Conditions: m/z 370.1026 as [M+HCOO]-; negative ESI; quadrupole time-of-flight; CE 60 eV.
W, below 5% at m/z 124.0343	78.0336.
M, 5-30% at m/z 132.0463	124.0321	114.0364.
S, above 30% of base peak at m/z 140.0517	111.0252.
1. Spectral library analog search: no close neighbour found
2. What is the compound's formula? C15H14F3N3O2
3. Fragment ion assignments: 140.0517 C7H7FNO-; 111.0252 C6H4FO-; 78.0336 C5H4N-
4. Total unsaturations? 9
5. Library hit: 3-{[2-(difluoromethoxy)-6-fluorophenyl]methyl}-1-[(pyridin-4-yl)methyl]urea
6. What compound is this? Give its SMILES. O=C(NCc1ccncc1)NCc1c(F)cccc1OC(F)F
